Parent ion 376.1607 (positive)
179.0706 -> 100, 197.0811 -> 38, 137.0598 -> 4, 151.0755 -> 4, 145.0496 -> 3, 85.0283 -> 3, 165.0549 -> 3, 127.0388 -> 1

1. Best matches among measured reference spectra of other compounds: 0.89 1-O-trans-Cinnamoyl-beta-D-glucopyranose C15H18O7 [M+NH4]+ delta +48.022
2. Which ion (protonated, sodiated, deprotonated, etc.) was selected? [M+NH4]+
3. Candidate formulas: C16H22O9 (+1.4 ppm), C14H24F2O6S (+2.0 ppm), C23H16F2N2 (-3.6 ppm); 43 CHNOPSFCl formulas within 5 ppm
4. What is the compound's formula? C16H22O9
5. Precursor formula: C16H26NO9+
6. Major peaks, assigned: 197.0811 C10H13O4+; 179.0706 C10H11O3+; 151.0755 C9H11O2+; 145.0496 C6H9O4+; 137.0598 C8H9O2+
7. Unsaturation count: 6
8. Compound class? Organic oxygen compounds > Organooxygen compounds > Carbohydrates and carbohydrate conjugates
9. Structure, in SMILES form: COc1c(CCC(=O)O)cccc1OC1OC(CO)C(O)C(O)C1O
10. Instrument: Orbitrap ID-X
11. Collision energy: 20% (normalized)
